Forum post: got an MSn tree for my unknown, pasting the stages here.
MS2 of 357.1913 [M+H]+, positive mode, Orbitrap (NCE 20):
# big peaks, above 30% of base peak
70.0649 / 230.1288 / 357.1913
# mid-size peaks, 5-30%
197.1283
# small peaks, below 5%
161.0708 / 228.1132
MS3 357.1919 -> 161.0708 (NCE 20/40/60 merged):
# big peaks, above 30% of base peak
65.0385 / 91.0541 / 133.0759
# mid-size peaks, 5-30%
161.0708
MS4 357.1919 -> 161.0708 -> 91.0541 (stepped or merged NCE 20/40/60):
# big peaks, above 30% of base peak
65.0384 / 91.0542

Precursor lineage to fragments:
C19H25N4O3+ -(C10H16N2O2)-> C9H9N2O+ -(C2H2N2O)-> C7H7+
- Candidate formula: C19H24N4O3
- Annotation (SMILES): Cc1cccc(-c2noc(C3CCCN3C(=O)NCC3CCCO3)n2)c1
- What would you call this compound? 2-[3-(3-METHYLPHENYL)-1,2,4-OXADIAZOL-5-YL]-N-[(OXOLAN-2-YL)METHYL]PYRROLIDINE-1-CARBOXAMIDE
